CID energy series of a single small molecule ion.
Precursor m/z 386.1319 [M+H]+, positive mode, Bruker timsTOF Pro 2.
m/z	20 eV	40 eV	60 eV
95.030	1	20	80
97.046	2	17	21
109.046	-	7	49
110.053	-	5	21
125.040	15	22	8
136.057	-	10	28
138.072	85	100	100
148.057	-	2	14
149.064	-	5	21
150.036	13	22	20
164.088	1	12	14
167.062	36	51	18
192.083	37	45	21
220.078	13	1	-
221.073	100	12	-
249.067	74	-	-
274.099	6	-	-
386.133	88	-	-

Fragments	249.067 C12H10FN2O3+; 164.088 C10H11FN+; 149.064 C9H8FN+
Formula	C20H17F2N3O3
Smiles	Cc1cc(N2CC(c3nc(COc4ccc(F)cc4)no3)CC2=O)ccc1F
Name	1-(4-fluoro-3-methylphenyl)-4-{3-[(4-fluorophenoxy)methyl]-1,2,4-oxadiazol-5-yl}pyrrolidin-2-one
